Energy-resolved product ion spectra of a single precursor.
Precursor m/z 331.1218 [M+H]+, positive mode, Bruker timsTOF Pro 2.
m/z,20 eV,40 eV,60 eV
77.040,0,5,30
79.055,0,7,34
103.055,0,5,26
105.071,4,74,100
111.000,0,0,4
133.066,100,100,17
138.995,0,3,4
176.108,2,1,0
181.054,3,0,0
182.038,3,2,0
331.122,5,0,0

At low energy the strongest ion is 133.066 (C9H9O+), but at high energy 105.071 (C8H9+) outgrows it.
- Key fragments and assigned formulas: 133.066 C9H9O+; 105.071 C8H9+; 103.055 C8H7+; 79.055 C6H7+; 77.040 C6H5+
- Best-fit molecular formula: C18H19ClN2O2
- Exam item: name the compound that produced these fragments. 2-chloro-N-{2-[(2,5-dimethylphenyl)formamido]ethyl}benzamide
- Structure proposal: Cc1ccc(C)c(C(=O)NCCNC(=O)c2ccccc2Cl)c1
